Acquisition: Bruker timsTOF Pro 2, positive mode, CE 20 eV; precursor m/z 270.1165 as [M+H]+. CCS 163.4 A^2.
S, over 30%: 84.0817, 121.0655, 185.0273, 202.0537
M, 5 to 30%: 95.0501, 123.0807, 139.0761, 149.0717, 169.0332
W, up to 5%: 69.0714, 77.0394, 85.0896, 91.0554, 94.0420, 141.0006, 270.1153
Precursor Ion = C13H20NO3S+
Diagnostic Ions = 77.0394 = phenyl
Formula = C13H19NO3S
Rdbe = 5
Smiles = CCOc1cccc(S(=O)(=O)NC2CC2CC)c1
Name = 3-ethoxy-N-[(1R,2R)-2-ethylcyclopropyl]benzene-1-sulfonamide
